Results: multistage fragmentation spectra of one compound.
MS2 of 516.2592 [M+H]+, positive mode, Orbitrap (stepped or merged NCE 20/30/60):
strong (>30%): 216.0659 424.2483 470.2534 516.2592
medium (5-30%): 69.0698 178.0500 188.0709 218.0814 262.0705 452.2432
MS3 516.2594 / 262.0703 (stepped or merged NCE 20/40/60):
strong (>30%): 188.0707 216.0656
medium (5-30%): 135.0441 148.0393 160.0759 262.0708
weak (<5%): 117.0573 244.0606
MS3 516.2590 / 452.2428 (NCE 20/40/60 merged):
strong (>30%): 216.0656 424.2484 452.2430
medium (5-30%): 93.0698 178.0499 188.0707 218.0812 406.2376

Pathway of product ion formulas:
C28H38NO8+, minus C15H26O3 gives C13H12NO5+
C28H38NO8+, minus CH4O3 gives C27H34NO5+
- Give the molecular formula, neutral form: C28H37NO8
- State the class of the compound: Amino acids, peptides, and analogues
- What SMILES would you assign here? CC(C)=CCCC(C)=CCCC1(C)Oc2c(c(O)cc3c2CN(C(CCC(=O)O)C(=O)O)C3=O)CC1O
